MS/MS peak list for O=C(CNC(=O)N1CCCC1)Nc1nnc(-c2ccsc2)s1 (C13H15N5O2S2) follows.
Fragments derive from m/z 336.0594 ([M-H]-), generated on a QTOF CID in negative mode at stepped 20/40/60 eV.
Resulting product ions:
124.0155; 0.277 | 181.9857; 0.271 = C6H4N3S2- | 195.0890; 0.055 | 264.9859; 1.000 = C9H5N4O2S2- | 336.0593; 0.586 = C13H14N5O2S2-
